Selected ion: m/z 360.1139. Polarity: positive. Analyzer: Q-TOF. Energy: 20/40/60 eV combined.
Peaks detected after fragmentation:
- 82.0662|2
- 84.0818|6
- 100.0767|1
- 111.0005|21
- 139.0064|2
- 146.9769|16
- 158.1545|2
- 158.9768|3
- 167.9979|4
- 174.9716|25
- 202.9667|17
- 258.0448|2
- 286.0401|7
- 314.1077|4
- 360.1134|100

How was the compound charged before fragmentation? [M+H]+. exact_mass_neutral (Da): 359.1055. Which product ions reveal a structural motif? 84.0818 = tetrahydropyridinium (piperidine type). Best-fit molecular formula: C17H23Cl2NO3. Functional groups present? carboxylic acid, tertiary amine, benzene ring, piperidine, aryl chloride. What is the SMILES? CC(C)COC1CCN(C(C(=O)O)c2ccc(Cl)c(Cl)c2)CC1. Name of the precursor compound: 2-(3,4-dichlorophenyl)-2-[4-(2-methylpropoxy)piperidin-1-yl]acetic acid.
